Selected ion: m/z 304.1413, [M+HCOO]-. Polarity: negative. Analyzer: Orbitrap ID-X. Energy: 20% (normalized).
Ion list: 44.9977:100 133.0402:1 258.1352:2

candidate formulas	C13H17N5O (-0.8 ppm), C13H25NS2 (+1.0 ppm), C8H17F4N5 (+4.2 ppm), C12H21NO5 (+4.3 ppm)
formula	C13H17N5O
rdbe	8
smiles	Cc1nn(C)c(C)c1NC(=O)NCc1cccnc1
